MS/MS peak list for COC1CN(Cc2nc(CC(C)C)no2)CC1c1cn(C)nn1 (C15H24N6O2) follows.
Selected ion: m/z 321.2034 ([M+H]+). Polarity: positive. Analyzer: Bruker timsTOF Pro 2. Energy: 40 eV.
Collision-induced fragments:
pico 94.0660 intens. 22 [C6H8N+]
pico 122.0846 intens. 10 [C7H10N2+]
pico 124.0765 intens. 10 [C7H10NO+]
pico 126.0922 intens. 41
pico 135.0924 intens. 100
pico 136.0999 intens. 50
pico 152.0950 intens. 9
pico 195.1252 intens. 52 [C9H15N4O+]
CCS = 179.8
